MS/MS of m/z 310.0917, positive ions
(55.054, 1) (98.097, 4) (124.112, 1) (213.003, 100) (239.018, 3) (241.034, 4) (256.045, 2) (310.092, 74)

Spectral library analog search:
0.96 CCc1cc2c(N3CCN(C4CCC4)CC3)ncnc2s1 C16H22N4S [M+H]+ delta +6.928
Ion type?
[M+H]+
Predicted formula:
C14H20BrN3
Peak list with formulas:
241.034 C10H14BrN2+; 213.003 C8H10BrN2+; 98.097 C6H12N+
Top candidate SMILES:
c1cc(Br)c(C)nc1N1CCN(CC2CC2)CC1
Instrument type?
Orbitrap ID-X
Which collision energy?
NCE 20%
